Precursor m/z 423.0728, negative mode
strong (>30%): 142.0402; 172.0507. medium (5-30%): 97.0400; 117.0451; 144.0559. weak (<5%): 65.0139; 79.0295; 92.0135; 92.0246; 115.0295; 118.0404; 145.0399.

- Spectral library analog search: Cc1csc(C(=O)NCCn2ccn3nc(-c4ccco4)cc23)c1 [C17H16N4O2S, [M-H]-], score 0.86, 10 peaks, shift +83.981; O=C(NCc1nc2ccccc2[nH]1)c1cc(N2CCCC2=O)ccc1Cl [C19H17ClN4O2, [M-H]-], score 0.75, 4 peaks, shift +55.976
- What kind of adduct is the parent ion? [M-H]-
- Formula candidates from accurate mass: C25H19Cl2FO (+0.9 ppm), C15H25Cl2F2O5P (+3.8 ppm), C18H15F3N4O3S (-3.8 ppm), C15H19ClF2N4O4S (+4.0 ppm); 143 CHNOPSFCl formulas within 5 ppm
- Elemental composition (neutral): C18H15F3N4O3S
- Please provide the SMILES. O=S(=O)(NCCn1ccn2nc(-c3ccco3)cc12)c1ccc(C(F)(F)F)cc1
- Instrument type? Orbitrap ID-X
- CE: NCE 60
